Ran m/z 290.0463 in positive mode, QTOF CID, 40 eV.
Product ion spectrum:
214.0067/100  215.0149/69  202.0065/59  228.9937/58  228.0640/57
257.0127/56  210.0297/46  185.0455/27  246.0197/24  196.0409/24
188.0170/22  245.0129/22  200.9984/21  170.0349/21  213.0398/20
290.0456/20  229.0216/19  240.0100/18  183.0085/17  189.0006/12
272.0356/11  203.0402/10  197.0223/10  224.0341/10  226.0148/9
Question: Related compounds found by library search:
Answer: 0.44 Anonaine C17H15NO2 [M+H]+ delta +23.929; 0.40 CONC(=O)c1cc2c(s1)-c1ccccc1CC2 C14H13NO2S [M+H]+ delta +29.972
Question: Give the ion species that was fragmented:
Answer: [M+H]+
Question: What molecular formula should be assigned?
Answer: C12H10F3NO2S
Question: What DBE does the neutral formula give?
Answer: 7
Question: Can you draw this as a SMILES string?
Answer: COc1nsc(CO)c1-c1cccc(C(F)(F)F)c1
Question: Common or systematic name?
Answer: {3-methoxy-4-[3-(trifluoromethyl)phenyl]-1,2-thiazol-5-yl}methanol
